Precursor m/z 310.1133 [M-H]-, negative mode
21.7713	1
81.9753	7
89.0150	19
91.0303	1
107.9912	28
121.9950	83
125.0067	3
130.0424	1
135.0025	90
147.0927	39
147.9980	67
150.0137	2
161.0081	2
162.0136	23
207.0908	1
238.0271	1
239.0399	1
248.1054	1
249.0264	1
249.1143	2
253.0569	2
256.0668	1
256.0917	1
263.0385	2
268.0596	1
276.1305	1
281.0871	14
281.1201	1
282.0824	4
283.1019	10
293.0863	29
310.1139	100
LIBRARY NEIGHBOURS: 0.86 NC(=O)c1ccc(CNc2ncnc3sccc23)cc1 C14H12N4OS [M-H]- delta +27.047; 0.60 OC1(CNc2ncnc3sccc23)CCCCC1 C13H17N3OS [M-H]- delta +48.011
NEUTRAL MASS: 311.1205
CANDIDATE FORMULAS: C16H17N5S (+0.4 ppm), C17H23Cl2N (-0.6 ppm), C7H17F4N5O4 (-3.5 ppm), C15H21NO4S (+4.7 ppm); 35 CHNOPSFCl formulas within 10 ppm
FORMULA: C16H17N5S
NEUTRAL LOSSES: H3N (ammonia) to 293.0863
GROUPS: pyridine, pyrrolidine, thiophene, pyrimidine
SMILES: c1nc(NCc2ccc(N3CCCC3)nc2)c2ccsc2n1
INSTRUMENT: Bruker timsTOF Pro 2
COLLISION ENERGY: 40 eV
CCS: 182.0
